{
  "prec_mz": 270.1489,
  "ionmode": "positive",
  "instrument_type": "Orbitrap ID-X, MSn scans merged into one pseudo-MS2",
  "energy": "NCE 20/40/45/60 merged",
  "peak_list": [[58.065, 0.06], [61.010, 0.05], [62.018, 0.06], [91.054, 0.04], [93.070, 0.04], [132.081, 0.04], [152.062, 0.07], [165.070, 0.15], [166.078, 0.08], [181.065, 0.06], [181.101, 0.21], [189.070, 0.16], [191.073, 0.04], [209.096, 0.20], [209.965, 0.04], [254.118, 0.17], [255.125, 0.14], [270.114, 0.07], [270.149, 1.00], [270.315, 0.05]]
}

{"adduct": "[M+H-H2O]+", "candidate_formulas": "C17H21NO3 (+0.2 ppm), C7H19F2N7O3 (+1.5 ppm), C12H22ClN5O (+3.1 ppm); 11 CHNOPSFCl formulas within 5 ppm", "formula": "C17H21NO3", "fragments": "254.118 C16H16NO2+; 209.096 C15H13O+; 181.101 C14H13+", "np_class": "Alkaloids > Tyrosine alkaloids", "name": "galanthamine", "smiles": "COc1ccc2c3c1OC1CC(O)C=CC31CCN(C)C2", "reported_from": "Narcissus confusus, Lycoris sanguinea, Lycoris radiata, Leucojum aestivum and 52 more"}
